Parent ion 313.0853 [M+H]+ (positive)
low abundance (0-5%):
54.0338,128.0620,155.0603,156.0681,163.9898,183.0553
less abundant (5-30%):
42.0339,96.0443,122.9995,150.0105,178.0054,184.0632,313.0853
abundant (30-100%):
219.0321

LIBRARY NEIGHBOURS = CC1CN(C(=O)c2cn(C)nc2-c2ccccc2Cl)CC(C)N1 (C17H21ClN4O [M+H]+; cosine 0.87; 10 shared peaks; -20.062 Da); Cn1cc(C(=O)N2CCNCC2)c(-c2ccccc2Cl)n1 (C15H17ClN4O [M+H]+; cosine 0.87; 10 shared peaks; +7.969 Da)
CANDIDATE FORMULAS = C16H13ClN4O (+0.8 ppm), C12H18ClFO6 (+1.4 ppm), C13H13F5O3 (-1.5 ppm), C7H14F5N4O2P (+1.8 ppm), C13H14ClFN4O2 (-2.9 ppm); 32 CHNOPSFCl formulas within 5 ppm
FORMULA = C16H13ClN4O
GROUPS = amide, benzene ring, pyridine, pyrazole, aryl chloride
SMILES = Cn1cc(C(=O)Nc2ccncc2)c(-c2ccccc2Cl)n1
INSTRUMENT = Orbitrap ID-X, MSn scans merged into one pseudo-MS2
COLLISION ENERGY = NCE 20/30/40/60 merged
